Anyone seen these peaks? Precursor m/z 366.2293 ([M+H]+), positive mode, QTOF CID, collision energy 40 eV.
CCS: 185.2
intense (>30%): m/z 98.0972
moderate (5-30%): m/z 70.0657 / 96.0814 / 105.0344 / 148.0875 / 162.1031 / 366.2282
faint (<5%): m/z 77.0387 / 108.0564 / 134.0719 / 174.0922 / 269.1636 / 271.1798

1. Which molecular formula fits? C21H27N5O
2. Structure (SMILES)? O=C(c1ccccc1)N1CCC(CN2CCC(Nc3cccnn3)CC2)C1
